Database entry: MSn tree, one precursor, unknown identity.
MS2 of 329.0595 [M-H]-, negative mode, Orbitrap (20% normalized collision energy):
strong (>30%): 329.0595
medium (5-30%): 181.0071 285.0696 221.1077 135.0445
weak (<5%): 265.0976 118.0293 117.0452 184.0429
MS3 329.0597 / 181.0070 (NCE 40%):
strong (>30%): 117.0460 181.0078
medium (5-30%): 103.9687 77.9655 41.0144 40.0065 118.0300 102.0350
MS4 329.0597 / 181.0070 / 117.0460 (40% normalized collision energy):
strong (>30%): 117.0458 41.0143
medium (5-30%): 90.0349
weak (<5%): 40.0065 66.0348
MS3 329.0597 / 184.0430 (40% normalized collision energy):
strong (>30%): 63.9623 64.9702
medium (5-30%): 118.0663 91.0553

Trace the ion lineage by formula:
C16H13N2O4S-, minus C9H8O2 gives C7H5N2O2S-
C16H13N2O4S-, minus C8H3NO2 gives C8H10NO2S-
Formula	C16H14N2O4S
Smiles	c1ccc(CCNS(=O)(=O)c2ccccc2C#N)cc1C(=O)O
